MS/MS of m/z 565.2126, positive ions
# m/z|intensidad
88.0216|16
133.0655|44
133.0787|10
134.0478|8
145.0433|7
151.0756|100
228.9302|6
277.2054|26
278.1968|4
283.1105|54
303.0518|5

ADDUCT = [2M+H]+
FORMULA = C13H18N2O3S
SMILES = C(CO)Oc1ccccc1CNC(=O)C1CSCN1
INSTRUMENT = Bruker timsTOF Pro 2
COLLISION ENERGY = 40 eV
